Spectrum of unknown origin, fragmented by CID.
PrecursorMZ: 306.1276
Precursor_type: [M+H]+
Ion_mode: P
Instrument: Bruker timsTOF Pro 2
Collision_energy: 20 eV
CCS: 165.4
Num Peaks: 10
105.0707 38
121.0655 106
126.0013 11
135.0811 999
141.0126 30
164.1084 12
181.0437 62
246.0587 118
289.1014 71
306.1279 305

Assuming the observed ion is [M+H]+, M is 306.1276 - 1.0073 = 305.1203 Da.
Searched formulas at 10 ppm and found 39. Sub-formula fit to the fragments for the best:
C7H21ClFN7OS +0.8 ppm, 88%
C15H19N3O2S +1.7 ppm, 94%
C13H21FNO4P +3.6 ppm, 85%
C10H20ClN7S +4.5 ppm, 92%
C15H19N3O2S or C10H20ClN7S? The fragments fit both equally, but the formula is C15H19N3O2S (+1.7 ppm, RDBE 8).
How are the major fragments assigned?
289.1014 C15H17N2O2S+, loss of ammonia (H3N)
246.0587 C13H12NO2S+, loss of C2H8N2
181.0437 C8H9N2OS+, loss of C7H11NO
135.0811 C9H11O+, loss of C6H9N3OS
121.0655 C8H9O+, loss of C7H11N3OS
Fragment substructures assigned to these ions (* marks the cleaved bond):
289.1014 *Cc1nc(C(=O)N(C)CCc2ccccc2OC)cs1
181.0437 *CCN(C)C(=O)c1csc(C*)n1
135.0811 *CCc1ccccc1OC
121.0655 *Cc1ccccc1OC
Formula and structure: C15H19N3O2S; COc1ccccc1CCN(C)C(=O)c1csc(CN)n1
